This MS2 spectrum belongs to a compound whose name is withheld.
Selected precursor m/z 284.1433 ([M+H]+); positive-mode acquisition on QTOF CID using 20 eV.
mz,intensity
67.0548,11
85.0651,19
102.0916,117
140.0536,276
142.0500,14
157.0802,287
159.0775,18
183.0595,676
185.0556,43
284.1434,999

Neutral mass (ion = [M+H]+): 284.1433 - 1.0073 = 283.1360 Da.
Within 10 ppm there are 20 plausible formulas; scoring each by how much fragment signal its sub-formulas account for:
C13H21N3O2S +2.0 ppm, 95%
C12H23ClFNO3 +3.4 ppm, 56%
C11H23FNO4P +4.1 ppm, 76%
C8H22ClN7S +5.1 ppm, 67%
C10H19F2N3O4 +5.9 ppm, 58%
With C13H21N3O2S, the peak at m/z 140.0536 becomes C7H10NS+; with C11H23FNO4P it stays unassigned.
Fragment-based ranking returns C13H21N3O2S; error = +2.0 ppm, RDBE = 5.
Subformula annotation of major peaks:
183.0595 C8H11N2OS+, loss of C5H11NO
157.0802 C7H13N2S+, loss of C6H9NO2
140.0536 C7H10NS+, loss of C6H12N2O2
102.0916 C5H12NO+, loss of C8H10N2OS
Cleaved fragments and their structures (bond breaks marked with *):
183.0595 *C(=O)NCCc1sc(C)nc1C
157.0802 *NCCc1sc(C)nc1C
140.0536 *CCc1sc(C)nc1C
102.0916 *NCC1CCOC1
The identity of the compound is Cc1nc(C)c(CCNC(=O)NCC2CCOC2)s1, formula C13H21N3O2S.
